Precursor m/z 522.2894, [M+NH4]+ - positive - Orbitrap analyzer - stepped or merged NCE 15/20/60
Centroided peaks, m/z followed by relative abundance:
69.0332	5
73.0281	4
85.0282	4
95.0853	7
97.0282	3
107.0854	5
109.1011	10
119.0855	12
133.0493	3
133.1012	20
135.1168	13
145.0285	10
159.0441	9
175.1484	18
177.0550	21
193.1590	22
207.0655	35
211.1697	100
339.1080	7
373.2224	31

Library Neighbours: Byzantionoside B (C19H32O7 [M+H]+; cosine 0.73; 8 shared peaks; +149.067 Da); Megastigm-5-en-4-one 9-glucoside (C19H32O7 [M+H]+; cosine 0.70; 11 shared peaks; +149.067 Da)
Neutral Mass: 504.2571
Formula: C24H40O11
Class: Lipids and lipid-like molecules > Fatty Acyls > Fatty acyl glycosides
Np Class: Terpenoids; Apocarotenoids
Name: 2-Cyclohexen-1-one, 3,5,5-trimethyl-4-(3-((6-O-beta-D-xylopyranosyl-beta-D-glucopyranosyl)oxy)butyl)-
Smiles: CC1(C)CC(=O)C=C(C)C1CCC(C)OC1OC(COC2OCC(O)C(O)C2O)C(O)C(O)C1O
Main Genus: Salacia
